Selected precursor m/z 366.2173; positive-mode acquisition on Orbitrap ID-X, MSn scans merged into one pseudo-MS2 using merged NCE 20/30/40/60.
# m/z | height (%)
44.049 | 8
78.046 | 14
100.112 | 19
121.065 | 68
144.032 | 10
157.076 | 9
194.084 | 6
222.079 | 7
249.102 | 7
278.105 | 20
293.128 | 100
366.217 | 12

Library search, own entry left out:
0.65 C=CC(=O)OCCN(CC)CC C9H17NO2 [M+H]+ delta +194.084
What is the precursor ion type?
[M+H]+
Neutral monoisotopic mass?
365.2103
Empirical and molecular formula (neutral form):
C22H27N3O2
Fragment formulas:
293.128 C18H17N2O2+, 278.105 C17H14N2O2+, 121.065 C8H9O+, 100.112 C6H14N+, 78.046 C6H6+
Losses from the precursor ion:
C4H11N (diethylamine) to 293.128
Any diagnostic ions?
121.065 = methoxybenzyl
Class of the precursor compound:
Organoheterocyclic compounds > Diazanaphthalenes > Benzodiazines
Notes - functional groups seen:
methoxy, tertiary amine, benzene ring
Assigned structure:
CCN(CC)CCn1c(=O)c(Cc2ccc(OC)cc2)nc2ccccc21
What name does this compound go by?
Caroverine
